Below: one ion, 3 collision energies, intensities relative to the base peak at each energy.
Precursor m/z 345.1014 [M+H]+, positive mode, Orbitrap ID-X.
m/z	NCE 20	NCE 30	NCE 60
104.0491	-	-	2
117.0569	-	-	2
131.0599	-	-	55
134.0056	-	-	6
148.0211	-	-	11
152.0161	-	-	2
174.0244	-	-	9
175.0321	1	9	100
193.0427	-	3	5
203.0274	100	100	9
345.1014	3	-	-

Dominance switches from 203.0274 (C10H7N2OS+) to 175.0321 (C9H7N2S+) across the collision energy range.
- Formula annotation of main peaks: 203.0274 C10H7N2OS+; 175.0321 C9H7N2S+; 131.0599 C8H7N2+
- Write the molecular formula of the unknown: C16H16N4O3S
- Structure, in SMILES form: CCN(C(=O)c1cccc(Nc2nccs2)c1)C1CC(=O)NC1=O
